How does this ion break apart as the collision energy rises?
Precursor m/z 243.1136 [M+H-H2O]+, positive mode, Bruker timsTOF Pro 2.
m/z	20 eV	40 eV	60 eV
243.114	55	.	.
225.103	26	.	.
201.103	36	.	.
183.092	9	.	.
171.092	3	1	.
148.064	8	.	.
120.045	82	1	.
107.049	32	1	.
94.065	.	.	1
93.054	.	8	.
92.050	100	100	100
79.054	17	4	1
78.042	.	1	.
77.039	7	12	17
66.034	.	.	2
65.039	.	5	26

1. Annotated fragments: 225.103 C14H13N2O+; 201.103 C12H13N2O+; 120.045 C7H6NO+; 107.049 C7H7O+; 92.050 C6H6N+; 79.054 C6H7+; 77.039 C6H5+; 65.039 C5H5+
2. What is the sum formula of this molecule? C14H16N2O3
3. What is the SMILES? Cc1ccnc(C(=O)NC2CC2C2CC2C(=O)O)c1
